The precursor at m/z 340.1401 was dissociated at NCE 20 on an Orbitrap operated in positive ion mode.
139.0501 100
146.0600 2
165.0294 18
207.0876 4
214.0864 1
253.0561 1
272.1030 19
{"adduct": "[M+H]+", "formula": "C17H17N5O3", "smiles": "Cc1ccc(NC(=O)NNC(=O)c2ccc(Cn3cccn3)o2)cc1", "name": "N-(4-methylphenyl)-2-[5-(1H-pyrazol-1-ylmethyl)-2-furoyl]hydrazinecarboxamide"}
